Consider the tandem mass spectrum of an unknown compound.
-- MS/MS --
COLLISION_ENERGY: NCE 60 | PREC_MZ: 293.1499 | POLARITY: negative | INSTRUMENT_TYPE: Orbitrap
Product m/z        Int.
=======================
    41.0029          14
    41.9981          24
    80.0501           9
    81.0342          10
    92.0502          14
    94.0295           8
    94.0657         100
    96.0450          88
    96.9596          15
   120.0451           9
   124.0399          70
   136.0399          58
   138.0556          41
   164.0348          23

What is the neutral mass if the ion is [M-H]-? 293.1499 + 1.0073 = 294.1572 Da.
Considering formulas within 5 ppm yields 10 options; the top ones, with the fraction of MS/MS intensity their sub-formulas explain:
C9H23N6O3P +0.9 ppm, 78%
C8H19FN8O3 +2.6 ppm, 78%
C15H22N2O4 -2.7 ppm, 97%
C15H22N2O4 is favoured by the fragmentation data (-2.7 ppm; RDBE 6).
Working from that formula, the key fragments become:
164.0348 C8H6NO3-, loss of C7H15NO
138.0556 C7H8NO2-, loss of C8H13NO2
136.0399 C7H6NO2-, loss of C8H15NO2
124.0399 C6H6NO2-, loss of C9H15NO2
96.0450 C5H6NO-, loss of C10H15NO3
94.0657 C6H8N-, loss of C9H13NO4
92.0502 C6H6N-, loss of C9H15NO4
41.9981 CNO-, loss of C14H21NO3; cyanate
41.0029 C2HO-, loss of C13H20N2O3
Name: N-(4-ethyloxan-4-yl)-2-(4-hydroxy-6-methyl-2-oxo-1,2-dihydropyridin-1-yl)acetamide; Formula: C15H22N2O4; SMILES: CCC1(NC(=O)Cn2c(C)cc(O)cc2=O)CCOCC1
